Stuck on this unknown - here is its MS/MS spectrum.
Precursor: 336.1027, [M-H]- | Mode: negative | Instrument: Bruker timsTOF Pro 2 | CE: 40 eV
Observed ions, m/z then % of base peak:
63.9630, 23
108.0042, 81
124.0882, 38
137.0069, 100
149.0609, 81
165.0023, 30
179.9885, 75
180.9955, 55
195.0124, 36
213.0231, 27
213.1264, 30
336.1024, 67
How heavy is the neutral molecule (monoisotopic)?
337.1096
Determine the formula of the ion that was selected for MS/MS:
C15H18N3O4S-
Annotated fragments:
180.9955 C8H5O3S-; 149.0609 C9H9O2-; 137.0069 C7H5OS-
Looking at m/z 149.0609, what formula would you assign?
C9H9O2-
Which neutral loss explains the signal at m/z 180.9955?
C7H13N3O
Deduce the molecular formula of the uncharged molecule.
C15H19N3O4S
Total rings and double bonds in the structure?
8
What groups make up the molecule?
ester, methoxy, aniline nitrogen, sulfonamide, benzene ring, pyrazole
Candidate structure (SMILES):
COC(=O)c1cccc(S(=O)(=O)Nc2c(C)c(C)nn2C)c1C
